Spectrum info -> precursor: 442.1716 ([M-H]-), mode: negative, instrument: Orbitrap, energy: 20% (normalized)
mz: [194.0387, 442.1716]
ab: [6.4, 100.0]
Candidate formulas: C15H34N5O4PS2 (-0.2 ppm), C22H26FN5O2S (-0.6 ppm), C16H31ClF5N3OS (-1.8 ppm), C13H27ClFN9O5 (-4.3 ppm); 83 CHNOPSFCl formulas within 5 ppm
Predicted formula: C22H26FN5O2S
Neutral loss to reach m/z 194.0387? C14H17FN2O
What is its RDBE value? 12
Please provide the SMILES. O=C(Nc1ccc(SCCCC(=O)N2CCN(c3ccccc3F)CC2)nn1)C1CC1
